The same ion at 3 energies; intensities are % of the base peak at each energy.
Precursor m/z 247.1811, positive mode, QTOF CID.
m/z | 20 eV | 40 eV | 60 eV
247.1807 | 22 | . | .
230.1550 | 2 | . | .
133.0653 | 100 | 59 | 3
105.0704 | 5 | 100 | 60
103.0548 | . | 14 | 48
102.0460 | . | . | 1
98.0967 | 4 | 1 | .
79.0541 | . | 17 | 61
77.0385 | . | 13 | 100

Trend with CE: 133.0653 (C9H9O+) dominant early, 77.0385 (C6H5+) dominant late.
1. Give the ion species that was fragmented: [M+H]+
2. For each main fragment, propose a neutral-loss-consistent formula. 133.0653 C9H9O+; 105.0704 C8H9+; 103.0548 C8H7+; 79.0541 C6H7+; 77.0385 C6H5+
3. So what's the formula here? C15H22N2O
4. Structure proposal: Cc1cc(C)cc(C(=O)N2CCC(CN)CC2)c1
